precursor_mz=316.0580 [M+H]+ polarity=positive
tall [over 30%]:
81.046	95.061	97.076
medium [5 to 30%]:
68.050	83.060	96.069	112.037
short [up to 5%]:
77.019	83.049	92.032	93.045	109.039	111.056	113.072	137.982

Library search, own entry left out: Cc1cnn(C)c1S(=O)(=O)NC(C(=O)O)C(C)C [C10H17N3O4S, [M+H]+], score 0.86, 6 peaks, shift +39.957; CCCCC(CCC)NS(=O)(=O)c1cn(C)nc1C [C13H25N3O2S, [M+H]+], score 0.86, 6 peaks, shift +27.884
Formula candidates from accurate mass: C9H12F3N3O4S (+2.1 ppm), C11H19ClFNO2S2 (-7.2 ppm), C11H10F5NO4 (-7.2 ppm); 73 CHNOPSFCl formulas within 10 ppm
Which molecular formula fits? C9H12F3N3O4S
Parent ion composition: C9H13F3N3O4S+
Can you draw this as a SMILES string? Cn1ncc(C)c1S(=O)(=O)NC(CC(F)(F)F)C(=O)O
Which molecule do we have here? 2-(1,4-dimethyl-1H-pyrazole-5-sulfonamido)-4,4,4-trifluorobutanoic acid
Instrument: Bruker timsTOF Pro 2
Which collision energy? 60 eV
CCS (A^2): 158.7
